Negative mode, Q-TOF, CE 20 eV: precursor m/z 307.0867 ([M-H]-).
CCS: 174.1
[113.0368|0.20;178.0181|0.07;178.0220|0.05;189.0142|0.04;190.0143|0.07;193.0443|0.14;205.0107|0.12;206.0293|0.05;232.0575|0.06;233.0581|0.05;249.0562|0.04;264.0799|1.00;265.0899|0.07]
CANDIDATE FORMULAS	C12H18ClFN2O4 (+0.2 ppm), C11H18FN2O5P (+0.8 ppm), C13H16N4O3S (-1.1 ppm), C15H17ClF4 (-4.9 ppm); 57 CHNOPSFCl formulas within 10 ppm
FORMULA	C13H16N4O3S
GROUPS	amide, methoxy, urea, benzene ring, thiazole
SMILES	c12cc(NC(=O)C(C)NC(N)=O)c(OC)cc1nc(C)s2
